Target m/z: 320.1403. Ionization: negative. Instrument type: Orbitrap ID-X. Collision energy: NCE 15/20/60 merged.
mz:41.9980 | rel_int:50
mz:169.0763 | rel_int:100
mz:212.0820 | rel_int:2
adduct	[M-H]-
candidate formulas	C19H19N3O2 (-0.5 ppm), C14H19F4N3O (+3.6 ppm), C12H16FN9O (+4.3 ppm), C8H21F2N5O6 (+4.9 ppm); 18 CHNOPSFCl formulas within 5 ppm
formula	C19H19N3O2
smiles	CC(NC(=O)OCc1ccccc1)c1ncc(-c2ccccc2)[nH]1
